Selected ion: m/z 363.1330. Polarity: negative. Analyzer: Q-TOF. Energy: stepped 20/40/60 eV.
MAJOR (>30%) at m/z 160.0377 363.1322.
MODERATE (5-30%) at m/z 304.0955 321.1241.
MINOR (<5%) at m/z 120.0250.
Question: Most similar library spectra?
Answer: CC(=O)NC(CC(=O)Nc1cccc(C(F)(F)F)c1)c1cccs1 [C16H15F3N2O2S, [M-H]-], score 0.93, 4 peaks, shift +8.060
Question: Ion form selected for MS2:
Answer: [M-H]-
Question: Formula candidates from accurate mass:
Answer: C14H25N2O7P (+0.9 ppm), C19H19F3N2O2 (+1.1 ppm), C14H20ClF3N6 (+3.5 ppm), C14H26ClN4O3P (-7.8 ppm), C9H23F2N6O5P (-9.0 ppm); 94 CHNOPSFCl formulas within 10 ppm
Question: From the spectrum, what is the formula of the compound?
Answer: C19H19F3N2O2
Question: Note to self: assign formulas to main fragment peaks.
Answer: 321.1241 C17H16F3N2O-, 304.0955 C17H13F3NO-, 160.0377 C7H5F3N-
Question: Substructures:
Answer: amide, benzene ring, trifluoromethyl
Question: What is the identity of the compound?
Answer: 3-acetamido-3-(4-methylphenyl)-N-[4-(trifluoromethyl)phenyl]propanamide
Question: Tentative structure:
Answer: CC(=O)NC(CC(=O)Nc1ccc(C(F)(F)F)cc1)c1ccc(C)cc1
